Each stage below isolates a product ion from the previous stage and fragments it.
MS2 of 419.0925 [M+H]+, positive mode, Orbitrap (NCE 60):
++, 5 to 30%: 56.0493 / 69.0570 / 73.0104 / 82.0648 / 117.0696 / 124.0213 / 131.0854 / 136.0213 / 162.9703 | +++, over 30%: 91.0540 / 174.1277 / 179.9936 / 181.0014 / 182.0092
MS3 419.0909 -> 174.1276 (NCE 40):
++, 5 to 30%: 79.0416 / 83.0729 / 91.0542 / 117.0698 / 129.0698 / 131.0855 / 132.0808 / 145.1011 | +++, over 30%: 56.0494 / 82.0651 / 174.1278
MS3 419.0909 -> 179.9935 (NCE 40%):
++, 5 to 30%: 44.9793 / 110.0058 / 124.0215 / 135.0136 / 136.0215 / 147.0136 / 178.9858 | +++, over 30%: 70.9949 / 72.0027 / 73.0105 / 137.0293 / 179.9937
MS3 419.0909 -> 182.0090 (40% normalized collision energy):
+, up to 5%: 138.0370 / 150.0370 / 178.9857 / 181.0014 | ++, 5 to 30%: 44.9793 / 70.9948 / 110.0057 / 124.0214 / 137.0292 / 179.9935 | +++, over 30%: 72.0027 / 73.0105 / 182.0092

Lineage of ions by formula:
C20H23N2O2S3+ -(C8H7NO2S3)-> C12H16N+
C20H23N2O2S3+ -(C12H17NO2S)-> C8H6NS2+
C20H23N2O2S3+ -(C12H15NO2S)-> C8H8NS2+
Formula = C20H22N2O2S3
Smiles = C1CC(Cc2ccccc2)CCN1S(=O)(=O)c1cc(-c2nc(C)cs2)cs1
Name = 4-BENZYL-1-{[4-(4-METHYL-1,3-THIAZOL-2-YL)THIOPHEN-2-YL]SULFONYL}PIPERIDINE
